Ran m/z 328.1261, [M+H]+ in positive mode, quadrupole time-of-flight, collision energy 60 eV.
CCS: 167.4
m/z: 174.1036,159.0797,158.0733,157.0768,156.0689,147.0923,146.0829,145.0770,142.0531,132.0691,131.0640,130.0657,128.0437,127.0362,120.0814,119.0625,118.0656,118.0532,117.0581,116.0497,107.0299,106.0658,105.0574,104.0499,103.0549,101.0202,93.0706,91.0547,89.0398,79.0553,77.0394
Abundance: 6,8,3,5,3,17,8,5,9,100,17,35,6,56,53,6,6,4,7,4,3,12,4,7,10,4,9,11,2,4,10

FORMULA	C18H15F2N3O
FRAGMENTS	128.0437 C7H6F2+; 127.0362 C7H5F2+; 91.0547 C7H7+
SMILES	Cc1ccccc1-n1nccc1NC(=O)Cc1ccc(F)cc1F
